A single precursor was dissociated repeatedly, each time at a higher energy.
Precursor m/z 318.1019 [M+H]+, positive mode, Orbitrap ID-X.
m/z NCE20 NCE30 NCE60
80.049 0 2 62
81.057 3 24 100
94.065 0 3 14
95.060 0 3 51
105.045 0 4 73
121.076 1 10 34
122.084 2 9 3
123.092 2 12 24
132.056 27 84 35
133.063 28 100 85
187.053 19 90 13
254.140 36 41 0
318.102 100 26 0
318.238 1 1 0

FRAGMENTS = 187.053 C7H11N2O2S+, 133.063 C7H7N3+, 132.056 C7H6N3+, 123.092 C7H11N2+, 121.076 C7H9N2+, 105.045 C6H5N2+, 95.060 C5H7N2+
FORMULA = C14H15N5O2S
SMILES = c1(C2CC2)cc(S(=O)(=O)Nc2cccc3[nH]ncc23)n(C)n1
NAME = 3-cyclopropyl-N-(1H-indazol-4-yl)-1-methyl-1H-pyrazole-5-sulfonamide
